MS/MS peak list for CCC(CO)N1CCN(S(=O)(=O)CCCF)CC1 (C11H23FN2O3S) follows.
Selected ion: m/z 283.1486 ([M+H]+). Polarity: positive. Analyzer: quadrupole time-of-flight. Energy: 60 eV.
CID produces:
m/z | abundance | annotation
----- | ----- | -----
70.066 | 28 | C4H8N+
72.082 | 53 | C4H10N+
83.061 | 58 | C4H7N2+
84.068 | 111 | C4H8N2+
84.081 | 150 | C5H10N+
85.077 | 654 | C4H9N2+
87.093 | 22 | C4H11N2+
96.081 | 45 | C6H10N+
98.097 | 493 | C6H12N+
99.093 | 64 | C5H11N2+
127.124 | 1000 | C7H15N2+
129.103 | 25 | C6H13N2O+
CCS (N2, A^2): 162.6
